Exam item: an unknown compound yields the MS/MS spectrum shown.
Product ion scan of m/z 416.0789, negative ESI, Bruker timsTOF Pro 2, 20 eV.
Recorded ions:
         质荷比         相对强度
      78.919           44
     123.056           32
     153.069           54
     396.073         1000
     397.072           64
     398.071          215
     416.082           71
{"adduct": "[M-H]-", "formula": "C17H22BrF2N3O2", "smiles": "O=C(NC1CCN(c2ccccc2Br)C1)C1COCCN1CC(F)F", "name": "N-[1-(2-bromophenyl)pyrrolidin-3-yl]-4-(2,2-difluoroethyl)morpholine-3-carboxamide"}
